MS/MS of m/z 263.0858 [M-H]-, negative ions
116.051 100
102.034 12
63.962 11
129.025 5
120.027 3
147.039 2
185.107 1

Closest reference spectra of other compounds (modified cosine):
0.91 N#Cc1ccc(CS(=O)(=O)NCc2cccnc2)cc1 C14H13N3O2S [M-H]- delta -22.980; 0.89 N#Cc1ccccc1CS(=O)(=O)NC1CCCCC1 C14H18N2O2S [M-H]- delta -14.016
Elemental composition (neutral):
C13H16N2O2S
Fragment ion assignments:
129.025 C5H7NOS-, 116.051 C8H6N-, 63.962 O2S-
Canonical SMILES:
N#Cc1ccc(CS(=O)(=O)NC2CCCC2)cc1
Which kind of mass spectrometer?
Bruker timsTOF Pro 2
Which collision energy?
40 eV
Collision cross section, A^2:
160.9
